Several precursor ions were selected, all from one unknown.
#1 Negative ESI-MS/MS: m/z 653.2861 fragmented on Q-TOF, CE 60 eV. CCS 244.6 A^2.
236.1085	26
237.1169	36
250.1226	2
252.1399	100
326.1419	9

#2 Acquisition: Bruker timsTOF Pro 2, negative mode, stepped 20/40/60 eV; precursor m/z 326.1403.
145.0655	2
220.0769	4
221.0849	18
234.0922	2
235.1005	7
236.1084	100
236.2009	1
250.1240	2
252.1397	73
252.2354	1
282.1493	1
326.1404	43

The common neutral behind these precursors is 327.1467 from 653.2861 as [2M-H]-, 327.1476 from 326.1403 as [M-H]-.
{"formula": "C19H21NO4", "fragments": "from the [M-H]- precursor, 252.1397 C17H18NO-; 236.1084 C16H14NO-; 221.0849 C15H11NO-; 220.0769 C15H10NO-", "smiles": "COc1cc(C)c(-c2cncc(C3OCCC3C(=O)O)c2)cc1C", "name": "rac-(2R,3R)-2-[5-(4-methoxy-2,5-dimethylphenyl)pyridin-3-yl]oxolane-3-carboxylic acid"}
